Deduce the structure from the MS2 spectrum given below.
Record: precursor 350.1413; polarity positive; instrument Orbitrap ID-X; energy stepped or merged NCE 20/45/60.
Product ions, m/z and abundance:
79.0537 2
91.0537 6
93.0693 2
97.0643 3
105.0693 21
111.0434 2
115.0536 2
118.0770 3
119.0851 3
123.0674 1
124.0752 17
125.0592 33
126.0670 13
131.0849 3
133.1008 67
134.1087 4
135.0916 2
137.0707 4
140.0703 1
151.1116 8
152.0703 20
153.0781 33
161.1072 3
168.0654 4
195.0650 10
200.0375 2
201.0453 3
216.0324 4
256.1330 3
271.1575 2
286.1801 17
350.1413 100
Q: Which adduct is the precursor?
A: [M+H]+
Q: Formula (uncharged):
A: C18H23NO4S
Q: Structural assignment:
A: COc1cc(NS(=O)(=O)c2c(C)c(C)cc(C)c2C)cc(OC)c1
